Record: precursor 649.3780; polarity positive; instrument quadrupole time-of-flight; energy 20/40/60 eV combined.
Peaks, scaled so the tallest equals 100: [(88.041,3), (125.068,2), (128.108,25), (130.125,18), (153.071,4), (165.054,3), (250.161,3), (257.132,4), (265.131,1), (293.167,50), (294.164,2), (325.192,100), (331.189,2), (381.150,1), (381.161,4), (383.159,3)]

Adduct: [2M+H]+
Formula: C17H25FN2O3
Smiles: C(OC)c1cc(CNC(=O)N2CCOC(C)(CC)C2)ccc1F
